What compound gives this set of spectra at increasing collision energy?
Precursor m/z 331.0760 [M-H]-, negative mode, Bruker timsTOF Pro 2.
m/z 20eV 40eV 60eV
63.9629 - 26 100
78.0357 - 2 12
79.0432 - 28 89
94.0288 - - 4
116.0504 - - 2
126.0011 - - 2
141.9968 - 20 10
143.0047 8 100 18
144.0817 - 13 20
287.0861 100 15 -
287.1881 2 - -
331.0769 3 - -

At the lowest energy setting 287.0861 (C15H15N2O2S-) is the base peak; at the highest, 63.9629 (O2S-) is.
Write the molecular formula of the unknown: C16H16N2O4S. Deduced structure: O=S(=O)(c1cc(C(=O)O)n(C)c1)N1CC2(CC2)c2ccccc21. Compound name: 4-({1',2'-dihydrospiro[cyclopropane-1,3'-indol]-1'-yl}sulfonyl)-1-methyl-1H-pyrrole-2-carboxylic acid.
